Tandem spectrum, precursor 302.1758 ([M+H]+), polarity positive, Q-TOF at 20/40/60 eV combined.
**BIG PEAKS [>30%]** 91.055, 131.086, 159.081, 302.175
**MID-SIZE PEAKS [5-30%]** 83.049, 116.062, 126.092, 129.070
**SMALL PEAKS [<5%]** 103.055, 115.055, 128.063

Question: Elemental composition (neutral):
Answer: C18H23NO3
Question: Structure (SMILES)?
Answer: O=C(c1cccc2c1CCCC2)N1CCOC2(CCOC2)C1
